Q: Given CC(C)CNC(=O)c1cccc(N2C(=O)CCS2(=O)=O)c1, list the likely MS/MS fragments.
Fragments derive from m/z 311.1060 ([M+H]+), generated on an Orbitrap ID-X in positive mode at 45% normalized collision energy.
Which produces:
238.017:100[C10H8NO4S+] 212.038:20[C9H10NO3S+] 57.070:17[C4H9+] 255.044:14[C10H11N2O4S+] 120.044:8[C7H6NO+] 165.996:8[C7H4NO2S+] 106.065:5[C7H8N+] 311.107:5[C14H19N2O4S+] 87.026:4 79.021:4[C2H7OS+] 55.018:3[C3H3O+] 108.081:3[C7H10N+]
